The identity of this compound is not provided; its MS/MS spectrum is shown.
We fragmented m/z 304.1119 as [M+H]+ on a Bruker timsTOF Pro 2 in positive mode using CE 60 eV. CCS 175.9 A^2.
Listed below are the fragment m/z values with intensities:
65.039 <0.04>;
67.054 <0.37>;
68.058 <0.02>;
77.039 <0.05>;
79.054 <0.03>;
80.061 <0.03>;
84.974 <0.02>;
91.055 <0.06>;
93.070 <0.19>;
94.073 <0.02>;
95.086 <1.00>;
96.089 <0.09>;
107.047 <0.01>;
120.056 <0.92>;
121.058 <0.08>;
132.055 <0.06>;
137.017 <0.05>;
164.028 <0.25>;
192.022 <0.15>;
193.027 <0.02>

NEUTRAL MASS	303.1041
FRAGMENTS	164.028 C7H6N3S+, 95.086 C7H11+, 67.054 C5H7+
FORMULA	C15H17N3O2S
RDBE	9
GROUPS	ester, pyrazole, thiazole
SMILES	Cn1cc(-c2nc(C(=O)OC3CC4CCC3C4)cs2)cn1
